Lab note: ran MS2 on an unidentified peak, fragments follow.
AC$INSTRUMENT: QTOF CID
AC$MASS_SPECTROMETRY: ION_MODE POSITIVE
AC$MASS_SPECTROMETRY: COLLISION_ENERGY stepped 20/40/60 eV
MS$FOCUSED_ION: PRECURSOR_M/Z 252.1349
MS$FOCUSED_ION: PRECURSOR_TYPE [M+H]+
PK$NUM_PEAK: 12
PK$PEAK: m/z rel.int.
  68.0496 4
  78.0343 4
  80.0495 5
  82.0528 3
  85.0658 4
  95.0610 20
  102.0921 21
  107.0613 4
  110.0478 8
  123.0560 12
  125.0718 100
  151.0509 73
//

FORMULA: C12H17N3O3
GROUPS: urea, pyridine
SMILES: Cn1cccc(NC(=O)NCC2CCCO2)c1=O
